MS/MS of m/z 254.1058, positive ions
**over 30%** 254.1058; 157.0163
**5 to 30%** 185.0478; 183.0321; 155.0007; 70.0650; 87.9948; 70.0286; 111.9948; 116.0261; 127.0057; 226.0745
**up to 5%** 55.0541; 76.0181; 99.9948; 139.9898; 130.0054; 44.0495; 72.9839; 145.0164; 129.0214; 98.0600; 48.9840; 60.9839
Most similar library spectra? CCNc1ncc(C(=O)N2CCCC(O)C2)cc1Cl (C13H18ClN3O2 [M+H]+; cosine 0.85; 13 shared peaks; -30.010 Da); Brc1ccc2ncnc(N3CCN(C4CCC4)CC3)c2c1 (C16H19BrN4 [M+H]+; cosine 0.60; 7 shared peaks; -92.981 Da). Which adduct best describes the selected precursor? [M+H]+. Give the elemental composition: C12H16ClN3O. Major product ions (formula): 185.0478 C8H10ClN2O+; 183.0321 C8H8ClN2O+; 157.0163 C6H6ClN2O+; 155.0007 C6H4ClN2O+; 127.0057 C5H4ClN2+; 111.9948 C5H3ClN+; 70.0650 C4H8N+; 70.0286 C3H4NO+. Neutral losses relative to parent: C4H9N (pyrrolidine) to 183.0321. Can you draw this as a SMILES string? C1CCCN1C(=O)c1cnc(NCC)c(Cl)c1. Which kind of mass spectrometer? Orbitrap ID-X, MSn scans merged into one pseudo-MS2. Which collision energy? stepped or merged NCE 20/40/45/60.
